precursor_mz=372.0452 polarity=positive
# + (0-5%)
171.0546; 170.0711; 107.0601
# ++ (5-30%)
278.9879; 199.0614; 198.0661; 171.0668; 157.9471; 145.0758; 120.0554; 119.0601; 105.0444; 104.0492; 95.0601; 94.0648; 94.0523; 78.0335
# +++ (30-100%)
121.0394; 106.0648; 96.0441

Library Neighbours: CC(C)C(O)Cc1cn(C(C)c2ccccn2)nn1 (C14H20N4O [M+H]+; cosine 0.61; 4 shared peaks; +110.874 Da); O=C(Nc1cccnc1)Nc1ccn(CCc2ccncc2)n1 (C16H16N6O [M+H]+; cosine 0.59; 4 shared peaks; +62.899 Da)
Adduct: [M+H]+
Neutral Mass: 371.0382
Formula: C16H14BrN5O
Precursor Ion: C16H15BrN5O+
Fragments: 278.9879 C10H8BrN4O+, 199.0614 C10H7N4O+, 106.0648 C7H8N+, 104.0492 C7H6N+, 78.0335 C5H4N+
Rdbe: 12
Smiles: O=c1c(Br)c(NCCc2ccccn2)cnn1-c1ccccn1
Instrument: Orbitrap ID-X
Collision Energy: 60% (normalized)
